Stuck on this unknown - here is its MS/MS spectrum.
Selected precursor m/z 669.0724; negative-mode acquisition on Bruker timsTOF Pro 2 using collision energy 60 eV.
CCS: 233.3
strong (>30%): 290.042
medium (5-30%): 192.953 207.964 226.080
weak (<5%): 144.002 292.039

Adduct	[2M-H]-
Fragments	290.042 C12H14ClFNO2S-, 207.964 C6H4ClFNO2S-, 192.953 C6H3ClFO2S-
Formula	C13H15ClFNO4S
Groups	carboxylic acid; sulfonamide; benzene ring; pyrrolidine; aryl fluoride; aryl chloride
Smiles	c1(F)cc(Cl)cc(S(=O)(=O)N2CCC(C(=O)O)C2CC)c1
